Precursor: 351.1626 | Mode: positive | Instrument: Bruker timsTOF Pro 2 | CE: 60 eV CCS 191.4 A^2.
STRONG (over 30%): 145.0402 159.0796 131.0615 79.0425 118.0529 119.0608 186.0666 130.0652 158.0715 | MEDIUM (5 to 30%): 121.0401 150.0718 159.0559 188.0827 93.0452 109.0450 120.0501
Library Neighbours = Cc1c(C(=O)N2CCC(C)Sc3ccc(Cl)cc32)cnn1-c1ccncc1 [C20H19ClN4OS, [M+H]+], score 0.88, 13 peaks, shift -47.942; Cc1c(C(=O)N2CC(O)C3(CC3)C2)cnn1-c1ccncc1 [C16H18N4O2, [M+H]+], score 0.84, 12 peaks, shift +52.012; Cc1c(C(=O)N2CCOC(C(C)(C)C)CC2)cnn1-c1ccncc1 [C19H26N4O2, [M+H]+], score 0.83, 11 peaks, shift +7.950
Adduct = [M+H]+
Candidate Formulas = C19H26O4S (+0.4 ppm), C14H24ClF5N2 (+1.4 ppm), C20H19FN4O (+3.0 ppm), C17H29ClFO2P (-7.0 ppm), C15H22N6O2S (+8.1 ppm); 61 CHNOPSFCl formulas within 10 ppm
Formula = C20H19FN4O
Smiles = O=C(c1cnn(-c2ccncc2)c1C)N1CCc2cccc(F)c2C1C
